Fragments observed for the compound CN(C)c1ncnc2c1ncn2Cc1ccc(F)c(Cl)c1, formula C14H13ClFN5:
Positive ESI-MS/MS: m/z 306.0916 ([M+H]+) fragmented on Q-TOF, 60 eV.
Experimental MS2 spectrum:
Mass | 83.0302 | 107.0299 | 108.0375 | 116.9911 | 123.0005 | 143.0069
Height | 41 | 280 | 159 | 111 | 20 | 999
annotation | - | C7H4F+ | C7H5F+ | - | C7H4Cl+ | C7H5ClF+
CCS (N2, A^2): 168.5
